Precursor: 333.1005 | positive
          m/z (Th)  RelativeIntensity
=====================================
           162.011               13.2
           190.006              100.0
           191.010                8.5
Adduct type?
[M+H]+
What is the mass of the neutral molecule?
332.0928
Best-fit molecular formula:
C17H17ClN2O3
Identify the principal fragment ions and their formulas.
190.006 C10H5ClNO+, 162.011 C9H5ClN+
Rings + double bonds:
10
Report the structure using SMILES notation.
CC1CC(C(=O)O)CN(C(=O)c2ccc(Cl)c3cccnc23)C1
Which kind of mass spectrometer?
Bruker timsTOF Pro 2
Which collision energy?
40 eV
Collision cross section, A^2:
171.2
